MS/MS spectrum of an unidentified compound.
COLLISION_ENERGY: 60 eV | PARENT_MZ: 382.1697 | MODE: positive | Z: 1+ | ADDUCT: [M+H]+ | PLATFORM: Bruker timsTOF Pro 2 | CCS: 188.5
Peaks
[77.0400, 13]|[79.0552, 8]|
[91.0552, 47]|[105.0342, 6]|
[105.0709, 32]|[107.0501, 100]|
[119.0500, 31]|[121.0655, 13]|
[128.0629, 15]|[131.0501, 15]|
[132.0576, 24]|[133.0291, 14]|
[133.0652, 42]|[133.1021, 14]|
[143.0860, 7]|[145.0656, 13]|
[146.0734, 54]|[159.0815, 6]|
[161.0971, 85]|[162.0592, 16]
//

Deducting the [M+H]+ adduct from the precursor gives 382.1697 - 1.0073 = 381.1624 Da.
Accurate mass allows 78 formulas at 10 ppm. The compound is C19H27NO5S (+3.8 ppm, 7 rings plus double bonds).
Fragments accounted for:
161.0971 C11H13O+, loss of C8H15NO4S
146.0734 C10H10O+, loss of C9H18NO4S
133.0652 C9H9O+, loss of C10H19NO4S
119.0500 C8H7O+, loss of C11H21NO4S
107.0501 C7H7O+, loss of C12H21NO4S
105.0709 C8H9+, loss of C11H19NO5S
91.0552 C7H7+, loss of C12H21NO5S; benzyl/tropylium
Substructure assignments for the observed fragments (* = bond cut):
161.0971 *C1CC(C)(C)Oc2ccccc21
133.0652 *c1ccccc1OC(*)(C)C
The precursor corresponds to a C19H27NO5S species with structure COCCN(C(=O)C1CC(C)(C)Oc2ccccc21)C1CCS(=O)(=O)C1.
